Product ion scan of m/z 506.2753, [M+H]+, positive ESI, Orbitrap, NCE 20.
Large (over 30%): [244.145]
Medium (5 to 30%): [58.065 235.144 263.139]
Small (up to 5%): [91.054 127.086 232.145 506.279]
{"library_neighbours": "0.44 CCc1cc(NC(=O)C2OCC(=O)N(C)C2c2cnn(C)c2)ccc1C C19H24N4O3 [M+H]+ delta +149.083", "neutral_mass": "505.2689", "candidate_formulas": "C19H41ClFN5O7 (+0.3 ppm), C28H43NO3S2 (-0.8 ppm), C28H35N5O4 (-1.7 ppm), C21H32F5N9 (-4.1 ppm); 82 CHNOPSFCl formulas within 5 ppm", "formula": "C28H35N5O4", "rdbe": "14", "groups": "amide; lactam; primary amine; benzene ring", "smiles": "N1(C)N=C2CCN(C(=O)C(COCc3ccccc3)NC(=O)C(C)(C)N)CC2(Cc2ccccc2)C1=O", "name": "Capromorelin"}
